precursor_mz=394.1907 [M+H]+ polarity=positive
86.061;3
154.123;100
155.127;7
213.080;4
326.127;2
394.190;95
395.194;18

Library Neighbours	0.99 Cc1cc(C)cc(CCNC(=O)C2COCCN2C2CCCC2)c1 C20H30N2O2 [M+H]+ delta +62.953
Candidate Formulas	C16H29F2N5S2 (+0.5 ppm), C19H33Cl2NO3 (-0.8 ppm), C20H28ClN3O3 (+3.8 ppm), C16H29F5NO2P (-5.6 ppm), C21H31NO2S2 (+9.7 ppm); 81 CHNOPSFCl formulas within 10 ppm
Formula	C20H28ClN3O3
Rdbe	8
Smiles	CCCNC(=O)c1ccc(NC(=O)C2COCCN2CC2CCC2)cc1Cl
Name	N-[3-chloro-4-(propylcarbamoyl)phenyl]-4-(cyclobutylmethyl)morpholine-3-carboxamide
Instrument	Bruker timsTOF Pro 2
Collision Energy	20 eV
